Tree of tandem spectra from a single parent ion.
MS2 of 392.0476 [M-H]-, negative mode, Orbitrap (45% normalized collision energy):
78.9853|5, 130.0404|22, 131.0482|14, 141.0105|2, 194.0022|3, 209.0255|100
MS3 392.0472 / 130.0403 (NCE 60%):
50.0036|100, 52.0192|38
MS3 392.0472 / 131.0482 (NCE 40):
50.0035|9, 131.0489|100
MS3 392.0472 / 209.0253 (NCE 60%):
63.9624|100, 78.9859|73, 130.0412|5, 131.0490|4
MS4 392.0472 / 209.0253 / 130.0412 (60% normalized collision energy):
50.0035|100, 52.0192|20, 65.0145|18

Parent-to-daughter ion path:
C17H15ClN3O4S-, minus C10H11ClO4S gives C7H4N3-
C17H15ClN3O4S-, minus C10H10ClO4S gives C7H5N3-
Question: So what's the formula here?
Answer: C17H16ClN3O4S
Question: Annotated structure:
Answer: c1(NS(C)(=O)=O)ccc(-c2noc(COc3ccc(Cl)cc3C)n2)cc1
Question: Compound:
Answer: N-(4-{5-[(4-chloro-2-methylphenoxy)methyl]-1,2,4-oxadiazol-3-yl}phenyl)methanesulfonamide
